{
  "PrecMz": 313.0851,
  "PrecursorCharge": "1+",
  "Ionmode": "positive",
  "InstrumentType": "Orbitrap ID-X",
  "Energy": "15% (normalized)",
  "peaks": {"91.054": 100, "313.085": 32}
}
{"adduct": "[M+H]+", "formula": "C16H13ClN4O", "fragments": "91.054 C7H7+", "diagnostic_ions": "91.054 = benzyl/tropylium", "smiles": "O=C(NCc1ccccc1)c1ncn(-c2ccc(Cl)cc2)n1"}
